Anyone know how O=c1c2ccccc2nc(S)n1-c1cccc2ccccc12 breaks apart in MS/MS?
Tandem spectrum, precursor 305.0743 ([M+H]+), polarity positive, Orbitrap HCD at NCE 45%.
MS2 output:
61.0105 (5), 63.9976 (4), 79.0211 (32), 108.0808 (7), 120.0444 (8), 128.0619 (45, C10H8+), 142.0166 (4, C8H2N2O+), 145.0395 (71, C8H5N2O+), 159.0265 (7), 162.0008 (100, C8H4NOS+), 216.0806 (3), 244.0765 (3), 246.0905 (7), 271.0868 (58, C18H11N2O+), 287.0628 (6, C18H11N2S+), 288.0483 (11, C18H10NOS+), 305.0744 (36, C18H13N2OS+)
